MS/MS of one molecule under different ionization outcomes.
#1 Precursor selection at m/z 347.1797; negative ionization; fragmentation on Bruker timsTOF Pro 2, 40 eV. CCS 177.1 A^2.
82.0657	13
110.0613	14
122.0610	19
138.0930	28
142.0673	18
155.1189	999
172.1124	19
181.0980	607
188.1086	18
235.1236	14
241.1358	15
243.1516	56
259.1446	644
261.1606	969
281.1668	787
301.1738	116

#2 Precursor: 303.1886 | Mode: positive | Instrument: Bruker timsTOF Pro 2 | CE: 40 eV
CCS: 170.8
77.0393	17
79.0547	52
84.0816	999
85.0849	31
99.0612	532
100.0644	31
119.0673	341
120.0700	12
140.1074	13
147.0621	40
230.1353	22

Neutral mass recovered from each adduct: 302.1815 from 347.1797 as [M+HCOO]-; 302.1813 from 303.1886 as [M+H]+.
- Chemical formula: C15H24F2N2O2
- Which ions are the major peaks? from the [M+H]+ precursor, 147.0621 C7H9F2O+, 119.0673 C6H9F2+, 99.0612 C6H8F+, 84.0816 C5H10N+, 79.0547 C6H7+
- Proposed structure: CCNC(=O)C1(NC(=O)C2CCC(F)(F)CC2)CCCC1
